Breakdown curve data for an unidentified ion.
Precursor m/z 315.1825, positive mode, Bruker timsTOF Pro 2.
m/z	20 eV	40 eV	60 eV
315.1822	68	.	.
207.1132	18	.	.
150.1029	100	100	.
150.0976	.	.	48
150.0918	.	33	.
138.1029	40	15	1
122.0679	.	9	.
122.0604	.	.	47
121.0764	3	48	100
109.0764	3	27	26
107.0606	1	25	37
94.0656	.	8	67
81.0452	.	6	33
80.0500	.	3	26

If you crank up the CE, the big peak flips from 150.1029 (C8H12N3+) to 121.0764 (C7H9N2+).
{"adduct": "[M+H]+", "fragments": "207.1132 C11H15N2O2+, 150.1029 C8H12N3+, 150.0918 C9H12NO+, 138.1029 C7H12N3+, 122.0604 C7H8NO+, 121.0764 C7H9N2+, 109.0764 C6H9N2+, 107.0606 C6H7N2+", "formula": "C17H22N4O2", "smiles": "CCOc1ccc(NC(=O)CN2Cc3c[nH]nc3C(C)C2)cc1", "name": "N-(4-ethoxyphenyl)-2-{7-methyl-2H,4H,5H,6H,7H-pyrazolo[4,3-c]pyridin-5-yl}acetamide"}
